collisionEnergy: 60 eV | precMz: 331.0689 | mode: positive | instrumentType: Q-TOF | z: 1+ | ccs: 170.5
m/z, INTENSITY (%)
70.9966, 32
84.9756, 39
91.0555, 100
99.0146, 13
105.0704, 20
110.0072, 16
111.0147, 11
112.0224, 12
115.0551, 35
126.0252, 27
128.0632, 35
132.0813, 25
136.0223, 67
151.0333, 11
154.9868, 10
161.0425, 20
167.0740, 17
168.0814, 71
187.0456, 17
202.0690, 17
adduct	[M+H]+
formula	C15H14N4OS2
groups	amide, benzene ring, thiazole
smiles	O=C(NCc1csc(CCc2ccccc2)n1)c1csnn1
